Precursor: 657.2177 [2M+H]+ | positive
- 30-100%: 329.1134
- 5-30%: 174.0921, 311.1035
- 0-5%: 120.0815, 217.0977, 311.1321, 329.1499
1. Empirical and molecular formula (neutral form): C17H16N2O5
2. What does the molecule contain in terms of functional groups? carboxylic acid; amide; lactam; benzene ring; furan
3. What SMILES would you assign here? CC1CC(NC(=O)c2ccc(C(=O)O)o2)C(=O)N1c1ccccc1
4. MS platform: Bruker timsTOF Pro 2
5. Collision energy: stepped 20/40/60 eV
6. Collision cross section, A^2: 238.9
